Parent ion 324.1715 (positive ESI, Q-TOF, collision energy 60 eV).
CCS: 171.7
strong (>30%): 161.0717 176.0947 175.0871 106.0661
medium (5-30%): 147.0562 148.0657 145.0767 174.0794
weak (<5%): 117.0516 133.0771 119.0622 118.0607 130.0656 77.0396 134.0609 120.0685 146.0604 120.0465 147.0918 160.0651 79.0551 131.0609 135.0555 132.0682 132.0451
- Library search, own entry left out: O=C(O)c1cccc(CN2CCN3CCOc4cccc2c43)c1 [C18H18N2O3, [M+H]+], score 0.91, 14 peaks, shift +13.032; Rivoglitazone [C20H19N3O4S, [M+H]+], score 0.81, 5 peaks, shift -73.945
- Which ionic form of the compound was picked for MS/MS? [M+H]+
- Empirical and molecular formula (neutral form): C19H21N3O2
- What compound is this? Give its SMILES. CC(=O)Nc1ccccc1CN1CCN2CCOc3cccc1c32
